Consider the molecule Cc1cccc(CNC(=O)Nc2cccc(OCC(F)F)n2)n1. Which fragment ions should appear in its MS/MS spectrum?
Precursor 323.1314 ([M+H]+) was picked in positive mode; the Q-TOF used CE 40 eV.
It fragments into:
Abundant, above 30% of base peak: 201.048 [C8H7F2N2O2+] 106.066 [C7H8N+]
Less abundant, 5-30%: 119.025 123.092 181.041 [C8H6FN2O2+] 158.042 [C7H6F2NO+] 137.035 [C6H5N2O2+] 136.027 [C6H4N2O2+]
